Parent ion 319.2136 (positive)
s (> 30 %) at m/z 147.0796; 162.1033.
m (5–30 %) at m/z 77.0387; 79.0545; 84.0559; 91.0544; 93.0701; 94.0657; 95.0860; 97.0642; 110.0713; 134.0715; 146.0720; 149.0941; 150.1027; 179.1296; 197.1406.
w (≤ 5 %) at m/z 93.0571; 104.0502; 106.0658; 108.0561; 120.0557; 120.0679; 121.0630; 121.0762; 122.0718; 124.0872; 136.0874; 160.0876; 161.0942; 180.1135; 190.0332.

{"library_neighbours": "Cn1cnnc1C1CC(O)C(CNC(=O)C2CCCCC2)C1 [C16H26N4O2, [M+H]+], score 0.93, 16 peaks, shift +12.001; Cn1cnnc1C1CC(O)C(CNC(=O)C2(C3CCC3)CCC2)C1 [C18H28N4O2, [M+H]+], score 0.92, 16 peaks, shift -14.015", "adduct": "[M+H]+", "formula": "C17H26N4O2", "fragments": "197.1406 C9H17N4O+; 162.1033 C9H12N3+; 150.1027 C8H12N3+; 147.0796 C10H11O+; 146.0720 C8H8N3+; 84.0559 C3H6N3+; 79.0545 C6H7+; 77.0387 C6H5+", "smiles": "C1CCC12CC(C(=O)NCC1CC(c3nncn3C)CC1O)C2", "instrument": "Bruker timsTOF Pro 2", "collision_energy": "60 eV", "ccs": "181.8"}
